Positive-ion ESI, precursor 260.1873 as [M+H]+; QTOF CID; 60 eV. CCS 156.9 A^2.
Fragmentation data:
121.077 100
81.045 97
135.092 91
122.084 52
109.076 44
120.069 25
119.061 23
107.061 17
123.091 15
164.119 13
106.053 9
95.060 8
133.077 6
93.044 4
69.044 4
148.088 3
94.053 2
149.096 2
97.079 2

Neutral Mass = 259.1797
Fragments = 135.092 C8H11N2+; 122.084 C7H10N2+; 121.077 C7H9N2+; 120.069 C7H8N2+; 119.061 C7H7N2+; 109.076 C6H9N2+; 107.061 C6H7N2+; 81.045 C4H5N2+
Formula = C14H21N5
Rdbe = 7
Name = [(1-ethyl-1H-imidazol-2-yl)methyl]({5H,6H,7H,8H-imidazo[1,2-a]pyridin-8-yl}methyl)amine
Smiles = CCn1ccnc1CNCC1CCCn2ccnc21
